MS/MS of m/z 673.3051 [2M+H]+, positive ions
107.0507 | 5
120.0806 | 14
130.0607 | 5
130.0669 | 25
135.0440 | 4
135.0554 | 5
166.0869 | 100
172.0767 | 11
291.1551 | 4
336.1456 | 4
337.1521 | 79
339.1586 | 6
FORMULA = C20H20N2O3
FRAGMENTS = 166.0869 C9H12NO2+; 130.0669 C9H8N+; 120.0806 C8H10N+
GROUPS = carboxylic acid, amide, benzene ring, indole
SMILES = CN(C(=O)CCc1ccc2[nH]ccc2c1)C(C(=O)O)c1ccccc1
INSTRUMENT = Bruker timsTOF Pro 2
COLLISION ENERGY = 20/40/60 eV combined
CCS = 247.4
